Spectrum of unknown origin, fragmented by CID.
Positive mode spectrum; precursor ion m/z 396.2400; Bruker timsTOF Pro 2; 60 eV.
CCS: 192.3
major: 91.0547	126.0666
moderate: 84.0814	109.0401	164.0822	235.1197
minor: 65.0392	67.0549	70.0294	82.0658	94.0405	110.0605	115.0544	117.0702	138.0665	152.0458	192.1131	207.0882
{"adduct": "[M+H]+", "formula": "C22H29N5O2", "smiles": "c1(NC2CCN(C(=O)NC(c3ccccc3)C3CCC3)CC2)nccc(OC)n1"}
